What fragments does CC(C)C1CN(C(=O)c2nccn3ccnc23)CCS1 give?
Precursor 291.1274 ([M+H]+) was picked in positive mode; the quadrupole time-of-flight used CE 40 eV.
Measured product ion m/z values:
LOW ABUNDANCE [<5%]: 91.030; 189.078 [C9H9N4O+]; 205.055 [C9H9N4S+]. LESS ABUNDANT [5-30%]: 136.051; 145.051 [C7H5N4+]; 146.035 [C7H4N3O+]. ABUNDANT [>30%]: 118.040 [C6H4N3+]; 120.056 [C6H6N3+].
